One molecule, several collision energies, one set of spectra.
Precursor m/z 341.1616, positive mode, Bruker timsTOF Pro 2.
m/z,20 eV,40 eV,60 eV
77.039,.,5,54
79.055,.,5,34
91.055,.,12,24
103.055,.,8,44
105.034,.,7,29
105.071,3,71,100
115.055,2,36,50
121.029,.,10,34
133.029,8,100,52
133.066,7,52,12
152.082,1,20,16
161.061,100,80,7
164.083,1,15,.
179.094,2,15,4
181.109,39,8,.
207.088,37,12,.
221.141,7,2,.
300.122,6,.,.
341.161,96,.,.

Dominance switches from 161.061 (C10H9O2+) to 105.071 (C8H9+) across the collision energy range.
1. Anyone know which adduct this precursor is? [M+H]+
2. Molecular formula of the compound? C18H20N4O3
3. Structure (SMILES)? C=CCOc1ccccc1C(=O)N1CCC(c2cc(O)nc(N)n2)C1
